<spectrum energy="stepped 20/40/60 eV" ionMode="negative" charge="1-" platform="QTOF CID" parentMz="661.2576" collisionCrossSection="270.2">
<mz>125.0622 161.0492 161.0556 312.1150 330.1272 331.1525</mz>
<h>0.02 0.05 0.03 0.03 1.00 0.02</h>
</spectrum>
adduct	[2M-H]-
formula	C17H18FN3O3
name	(1r,4r)-4-[3-(2-fluorophenyl)-1H-pyrazole-5-amido]cyclohexane-1-carboxylic acid
smiles	C(=O)(O)C1CCC(NC(=O)c2cc(-c3ccccc3F)n[nH]2)CC1
